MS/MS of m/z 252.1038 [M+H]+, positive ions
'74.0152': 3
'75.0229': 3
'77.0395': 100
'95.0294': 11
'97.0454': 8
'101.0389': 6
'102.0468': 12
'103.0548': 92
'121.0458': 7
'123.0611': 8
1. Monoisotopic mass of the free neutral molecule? 251.0958
2. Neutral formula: C13H14FNO3
3. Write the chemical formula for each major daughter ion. 123.0611 C8H8F+, 121.0458 C8H6F+, 102.0468 C8H6+, 97.0454 C6H6F+, 95.0294 C6H4F+
4. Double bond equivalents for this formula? 7
5. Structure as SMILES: O=C(O)C1CC(=O)N(CCc2ccc(F)cc2)C1
6. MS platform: Bruker timsTOF Pro 2
7. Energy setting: 60 eV
8. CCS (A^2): 151.4
